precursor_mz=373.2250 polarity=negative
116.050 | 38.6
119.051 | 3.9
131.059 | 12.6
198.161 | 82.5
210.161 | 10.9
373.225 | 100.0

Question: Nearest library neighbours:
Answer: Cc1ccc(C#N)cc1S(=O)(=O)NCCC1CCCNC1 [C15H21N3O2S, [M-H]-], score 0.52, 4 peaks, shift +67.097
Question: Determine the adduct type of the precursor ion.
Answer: [M+HCOO]-
Question: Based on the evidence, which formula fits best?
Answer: C19H28N4O
Question: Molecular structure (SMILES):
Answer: CN(C)CC1CCC(NC(=O)NCCc2cccc(C#N)c2)CC1
Question: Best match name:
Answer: 1-[2-(3-cyanophenyl)ethyl]-3-{4-[(dimethylamino)methyl]cyclohexyl}urea
Question: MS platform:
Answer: Bruker timsTOF Pro 2
Question: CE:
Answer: 20/40/60 eV combined
Question: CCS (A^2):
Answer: 211.7
